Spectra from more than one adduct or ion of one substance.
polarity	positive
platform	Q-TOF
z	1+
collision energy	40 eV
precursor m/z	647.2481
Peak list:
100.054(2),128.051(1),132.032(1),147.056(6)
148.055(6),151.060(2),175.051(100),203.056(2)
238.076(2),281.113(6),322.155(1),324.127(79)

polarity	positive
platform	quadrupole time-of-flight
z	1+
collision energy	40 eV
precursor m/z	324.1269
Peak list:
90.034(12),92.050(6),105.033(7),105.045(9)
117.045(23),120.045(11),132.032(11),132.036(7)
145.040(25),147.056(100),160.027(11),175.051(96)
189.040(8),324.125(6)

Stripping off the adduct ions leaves 323.1204 from 647.2481 as [2M+H]+, 323.1196 from 324.1269 as [M+H]+.
FORMULA: C14H15F2N5O2
FRAGMENTS: from the [2M+H]+ precursor, 324.127 C14H16F2N5O2+
SMILES: C(F)(F)CN(C(=O)c1ccc(OC)c(-n2cnnn2)c1)C1CC1
